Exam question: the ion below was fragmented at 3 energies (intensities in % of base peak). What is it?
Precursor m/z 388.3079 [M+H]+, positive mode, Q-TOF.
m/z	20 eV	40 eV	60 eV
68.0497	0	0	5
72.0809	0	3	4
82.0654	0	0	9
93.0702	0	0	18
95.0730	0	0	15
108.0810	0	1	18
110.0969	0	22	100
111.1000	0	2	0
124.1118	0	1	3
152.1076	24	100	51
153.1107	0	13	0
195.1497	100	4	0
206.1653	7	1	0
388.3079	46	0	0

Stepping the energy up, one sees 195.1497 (C11H19N2O+) lose its lead to 110.0969 (C7H12N+).
formula: C22H37N5O
smiles: CCN1CCCC(CN(C)C(C)c2ncc(C(C)(C)C)o2)C1c1cnn(C)c1
